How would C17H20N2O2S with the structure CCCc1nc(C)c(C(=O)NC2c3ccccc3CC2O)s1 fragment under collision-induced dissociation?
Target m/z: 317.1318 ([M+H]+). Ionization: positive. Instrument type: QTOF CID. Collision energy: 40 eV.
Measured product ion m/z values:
m/z (Th)   norm. int. annotation
70.9956    3
113.0298   19         C5H7NS+
132.0812   3          C9H10N+
133.0652   2          C9H9O+
140.0535   3          C7H10NS+
142.0689   35         C7H12NS+
156.0356   8          C6H8N2OS+
168.0482   15         C8H10NOS+
185.0749   100        C8H13N2OS+
317.1323   3          C17H21N2O2S+
Ion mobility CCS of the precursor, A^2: 182.2
